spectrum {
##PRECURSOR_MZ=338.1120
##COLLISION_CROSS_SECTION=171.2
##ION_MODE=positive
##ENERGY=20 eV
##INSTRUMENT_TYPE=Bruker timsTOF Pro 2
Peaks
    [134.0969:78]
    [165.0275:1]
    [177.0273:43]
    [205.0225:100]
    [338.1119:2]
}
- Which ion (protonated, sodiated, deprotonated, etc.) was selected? [M+H]+
- If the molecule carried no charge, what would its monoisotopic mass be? 337.1038
- Candidate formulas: C8H21F2N5O3S2 (-2.0 ppm), C16H14F3N3O2 (+2.7 ppm), C9H17FN7O4P (-4.9 ppm), C10H17ClFN7O3 (-5.4 ppm), C8H22Cl2FN7S (+8.5 ppm); 73 CHNOPSFCl formulas within 10 ppm
- Deduce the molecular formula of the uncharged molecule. C16H14F3N3O2
- Key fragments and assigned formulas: 205.0225 C7H4F3N2O2+; 177.0273 C6H4F3N2O+; 134.0969 C9H12N+
- Loss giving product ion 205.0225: C9H11N
- SMILES: c12ccccc1CC(C)N2C(=O)Cn1nc(C(F)(F)F)ccc1=O
